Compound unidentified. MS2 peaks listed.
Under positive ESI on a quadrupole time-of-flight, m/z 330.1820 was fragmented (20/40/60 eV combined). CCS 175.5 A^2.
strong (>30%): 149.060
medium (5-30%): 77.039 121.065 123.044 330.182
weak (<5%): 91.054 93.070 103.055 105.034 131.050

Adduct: [M+H]+
Precursor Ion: C18H24N3O3+
Formula: C18H23N3O3
Smiles: C1COc2ccc(CN3CCOC(Cn4cc(C)cn4)C3)cc2O1
